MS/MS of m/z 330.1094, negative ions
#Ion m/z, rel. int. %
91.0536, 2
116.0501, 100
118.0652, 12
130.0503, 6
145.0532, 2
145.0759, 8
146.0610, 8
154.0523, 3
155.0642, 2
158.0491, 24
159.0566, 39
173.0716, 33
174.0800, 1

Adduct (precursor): [M-H]-
Elemental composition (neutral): C16H17N3O5
Assign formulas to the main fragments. 173.0716 C10H9N2O-; 159.0566 C9H7N2O-; 158.0491 C9H6N2O-; 145.0759 C9H9N2-; 130.0503 C5H8NO3-
Elucidated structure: Cc1cccc2c(=O)n(CC(=O)N3CCOCC3C(=O)O)cnc12
Which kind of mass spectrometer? Bruker timsTOF Pro 2
CE: 60 eV
CCS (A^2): 191.8
